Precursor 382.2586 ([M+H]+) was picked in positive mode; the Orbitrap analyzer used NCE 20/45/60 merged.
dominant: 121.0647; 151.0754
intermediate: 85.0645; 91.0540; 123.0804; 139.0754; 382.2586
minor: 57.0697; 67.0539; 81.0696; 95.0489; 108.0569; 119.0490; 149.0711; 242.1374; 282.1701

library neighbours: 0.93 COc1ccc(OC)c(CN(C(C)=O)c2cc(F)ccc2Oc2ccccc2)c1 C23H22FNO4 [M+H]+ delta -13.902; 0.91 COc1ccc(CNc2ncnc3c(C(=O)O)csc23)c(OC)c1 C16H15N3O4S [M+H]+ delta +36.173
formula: C21H35NO5
fragments: 282.1701 C15H24NO4+; 151.0754 C9H11O2+; 139.0754 C8H11O2+; 123.0804 C8H11O+; 121.0647 C8H9O+; 91.0540 C7H7+; 85.0645 C5H9O+
groups: alcohol, methoxy, tertiary amine, benzene ring, piperidine
smiles: COc1ccc(OC)c(COCC(O)CN2C(C)(C)CC(O)CC2(C)C)c1
